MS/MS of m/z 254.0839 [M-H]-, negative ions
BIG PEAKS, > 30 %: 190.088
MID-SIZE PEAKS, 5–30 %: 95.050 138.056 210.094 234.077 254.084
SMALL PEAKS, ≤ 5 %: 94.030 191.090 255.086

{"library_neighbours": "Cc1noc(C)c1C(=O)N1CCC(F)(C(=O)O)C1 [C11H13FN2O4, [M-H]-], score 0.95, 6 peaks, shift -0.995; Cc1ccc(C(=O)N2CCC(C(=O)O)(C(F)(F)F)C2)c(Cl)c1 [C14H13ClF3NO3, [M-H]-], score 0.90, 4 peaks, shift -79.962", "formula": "C12H14FNO4", "precursor_ion": "C12H13FNO4-", "fragments": "210.094 C11H13FNO2-, 190.088 C11H12NO2-, 138.056 C7H8NO2-", "neutral_losses": "CO2 (carbon dioxide) to 210.094", "smiles": "c1(C(=O)N2CCC(F)(C(=O)O)C2)oc(C)cc1C", "instrument": "Bruker timsTOF Pro 2", "collision_energy": "20 eV"}
